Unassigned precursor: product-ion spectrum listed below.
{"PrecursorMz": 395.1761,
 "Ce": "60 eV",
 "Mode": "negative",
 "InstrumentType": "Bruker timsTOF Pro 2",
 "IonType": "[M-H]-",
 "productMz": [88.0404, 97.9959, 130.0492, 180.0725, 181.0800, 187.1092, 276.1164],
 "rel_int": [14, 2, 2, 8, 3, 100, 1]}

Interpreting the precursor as [M-H]- gives M = 395.1761 + 1.0073, i.e. 396.1834 Da.
Formula: C18H28N4O4S, +0.6 ppm, RDBE 7 (one of 94 candidates at 10 ppm).
Fragment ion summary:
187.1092 C8H15N2O3-, loss of C10H12N2OS
180.0725 C9H12N2S-, loss of C9H15N2O4
88.0404 C3H6NO2-, loss of C15H21N3O2S
Possible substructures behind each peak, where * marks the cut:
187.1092 *N1CCOC(CN(C)CC(=O)O)C1
180.0725 *Nc1ncc(C2CCCCC2)s1
88.0404 *N(C)CC(=O)O
Verdict: CN(CC(=O)O)CC1CN(C(=O)Nc2ncc(C3CCCCC3)s2)CCO1 (formula C18H28N4O4S).
Can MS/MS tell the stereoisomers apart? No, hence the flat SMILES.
